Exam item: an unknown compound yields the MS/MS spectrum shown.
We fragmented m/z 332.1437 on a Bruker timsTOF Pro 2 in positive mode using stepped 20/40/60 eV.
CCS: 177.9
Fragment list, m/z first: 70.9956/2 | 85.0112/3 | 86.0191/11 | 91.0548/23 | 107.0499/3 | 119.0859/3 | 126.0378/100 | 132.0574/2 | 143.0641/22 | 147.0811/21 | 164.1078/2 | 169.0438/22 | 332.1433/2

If [M+H]+ is correct, the neutral compound is 332.1437 - 1.0073 = 331.1364 Da.
formula_candidates=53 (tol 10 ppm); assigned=C17H21N3O2S; error=+2.9 ppm; rdbe=9
With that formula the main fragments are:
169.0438 C7H9N2OS+, loss of C10H13NO
147.0811 C10H11O+, loss of C7H11N3OS
143.0641 C6H11N2S+, loss of C11H11NO2
126.0378 C6H8NS+, loss of C11H14N2O2
119.0859 C9H11+, loss of C8H11N3O2S
107.0499 C7H7O+, loss of C10H15N3OS
91.0548 C7H7+, loss of C10H15N3O2S; benzyl/tropylium
Taken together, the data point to C=CCOc1ccccc1CNC(=O)NCc1nc(C)c(C)s1 (C17H21N3O2S).
